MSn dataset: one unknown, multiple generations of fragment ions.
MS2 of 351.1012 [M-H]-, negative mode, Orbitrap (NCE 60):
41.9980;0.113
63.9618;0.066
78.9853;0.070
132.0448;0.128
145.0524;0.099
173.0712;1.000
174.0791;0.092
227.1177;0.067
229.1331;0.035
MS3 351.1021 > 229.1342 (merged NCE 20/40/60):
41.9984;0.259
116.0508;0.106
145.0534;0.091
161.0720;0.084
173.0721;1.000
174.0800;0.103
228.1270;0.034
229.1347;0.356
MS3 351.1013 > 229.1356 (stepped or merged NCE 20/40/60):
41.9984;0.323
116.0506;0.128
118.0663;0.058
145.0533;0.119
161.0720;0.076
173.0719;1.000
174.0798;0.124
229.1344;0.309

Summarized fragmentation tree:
C16H19N2O5S- -(C2H2O4S)-> C14H17N2O-
C16H19N2O5S- -(C2H2O4S)-> C14H17N2O-
Q: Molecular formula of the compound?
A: C16H20N2O5S
Q: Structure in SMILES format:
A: CS(=O)(=O)N1CCc2cc(C(=O)N3CCCC(C(=O)O)C3)ccc21
